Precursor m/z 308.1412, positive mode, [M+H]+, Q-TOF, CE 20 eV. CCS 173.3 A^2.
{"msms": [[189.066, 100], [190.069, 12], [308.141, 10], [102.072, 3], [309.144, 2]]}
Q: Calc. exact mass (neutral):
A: 307.1332
Q: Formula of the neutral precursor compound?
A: C15H18FN3O3
Q: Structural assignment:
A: O=C1NCCN1c1ccc(C(=O)N2CC(F)CC2CO)cc1
